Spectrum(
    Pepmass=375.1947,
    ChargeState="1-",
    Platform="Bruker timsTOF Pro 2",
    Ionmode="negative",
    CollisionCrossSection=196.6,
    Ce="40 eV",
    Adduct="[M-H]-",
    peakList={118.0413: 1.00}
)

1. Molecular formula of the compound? C21H24N6O
2. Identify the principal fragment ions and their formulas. 118.0413 C6H4N3-
3. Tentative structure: CN(C)CCn1cc(C(=O)NCCNc2ncccc2C#N)c2ccccc21
